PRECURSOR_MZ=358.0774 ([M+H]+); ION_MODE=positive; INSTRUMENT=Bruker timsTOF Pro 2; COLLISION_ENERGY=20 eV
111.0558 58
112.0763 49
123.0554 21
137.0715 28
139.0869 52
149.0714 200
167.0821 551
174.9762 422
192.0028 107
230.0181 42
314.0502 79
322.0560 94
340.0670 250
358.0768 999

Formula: C15H14ClF2N3O3
Fragments: 340.0670 C15H13ClF2N3O2+; 174.9762 C7H2ClF2O+; 149.0714 C8H9N2O+
Smiles: Cn1cc(OC2COCC2NC(=O)c2ccc(F)c(Cl)c2F)cn1
Name: 3-chloro-2,4-difluoro-N-[(3S,4S)-4-[(1-methyl-1H-pyrazol-4-yl)oxy]oxolan-3-yl]benzamide
